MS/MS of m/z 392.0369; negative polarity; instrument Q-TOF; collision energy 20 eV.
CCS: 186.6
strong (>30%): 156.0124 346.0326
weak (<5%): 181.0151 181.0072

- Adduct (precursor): [M+HCOO]-
- Neutral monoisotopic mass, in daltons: 347.0398
- Elemental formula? C15H13N3O3S2
- Assign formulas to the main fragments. 346.0326 C15H12N3O3S2-; 156.0124 C6H6NO2S-
- Identify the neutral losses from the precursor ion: CH2O2 (formic acid from the adduct) to 346.0326
- Structure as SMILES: NC(=O)CN(c1nc2ccccc2s1)S(=O)(=O)c1ccccc1
